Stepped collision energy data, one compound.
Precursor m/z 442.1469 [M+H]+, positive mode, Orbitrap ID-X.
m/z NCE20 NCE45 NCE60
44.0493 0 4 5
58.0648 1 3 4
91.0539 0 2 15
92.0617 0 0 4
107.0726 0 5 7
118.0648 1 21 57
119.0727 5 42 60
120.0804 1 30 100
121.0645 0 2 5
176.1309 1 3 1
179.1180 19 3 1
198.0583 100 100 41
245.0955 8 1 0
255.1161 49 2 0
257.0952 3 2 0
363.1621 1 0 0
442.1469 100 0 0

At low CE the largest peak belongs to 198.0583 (C9H12NO2S+); by high CE, 120.0804 (C8H10N+) is largest.
Fragment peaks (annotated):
255.1161 C12H19N2O2S+; 198.0583 C9H12NO2S+; 179.1180 C10H15N2O+; 120.0804 C8H10N+; 119.0727 C8H9N+; 118.0648 C8H8N+; 91.0539 C7H7+
Deduce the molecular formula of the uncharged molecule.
C19H27N3O5S2
To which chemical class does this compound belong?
Benzene and substituted derivatives / Sulfanilides
Annotated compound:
Dofetilide
Structure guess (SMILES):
CN(CCOc1ccc(NS(C)(=O)=O)cc1)CCc1ccc(NS(C)(=O)=O)cc1
